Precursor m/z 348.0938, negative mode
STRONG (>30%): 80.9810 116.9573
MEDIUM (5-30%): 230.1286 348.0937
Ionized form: [M-H]-. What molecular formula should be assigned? C17H20ClN3OS. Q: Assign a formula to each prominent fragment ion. 230.1286 C13H16N3O-, 116.9573 C4H2ClS-, 80.9810 C4HS-. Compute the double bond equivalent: 9. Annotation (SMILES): CC(c1ccncc1)N1CCC(NC(=O)c2ccc(Cl)s2)CC1. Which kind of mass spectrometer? Bruker timsTOF Pro 2. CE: 20/40/60 eV combined. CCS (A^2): 189.6.
